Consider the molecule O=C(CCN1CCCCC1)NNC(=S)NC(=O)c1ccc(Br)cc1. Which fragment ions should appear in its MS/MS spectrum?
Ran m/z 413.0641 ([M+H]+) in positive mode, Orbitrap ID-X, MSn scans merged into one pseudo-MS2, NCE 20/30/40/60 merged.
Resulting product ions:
41.039/0.06 <C3H5+>
42.034/0.08 <C2H4N+>
55.054/0.16 <C4H7+>
70.065/0.10 <C4H8N+>
84.081/0.06 <C5H10N+>
98.096/1.00 <C6H12N+>
172.144/0.11 <C8H18N3O+>
214.101/0.28 <C9H16N3OS+>
